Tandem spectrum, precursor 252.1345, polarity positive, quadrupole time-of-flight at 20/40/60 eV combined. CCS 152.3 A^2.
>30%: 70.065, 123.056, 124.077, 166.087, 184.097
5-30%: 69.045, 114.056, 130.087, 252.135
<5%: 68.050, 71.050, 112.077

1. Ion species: [M+H]+
2. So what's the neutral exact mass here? 251.1270
3. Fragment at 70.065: C4H8N+
4. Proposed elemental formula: C12H17N3O3
5. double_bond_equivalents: 6
6. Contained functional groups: carboxylic acid, amide, pyrrolidine, pyrazole
7. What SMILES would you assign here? O=C(O)CC1CCCN1C(=O)CCn1cccn1
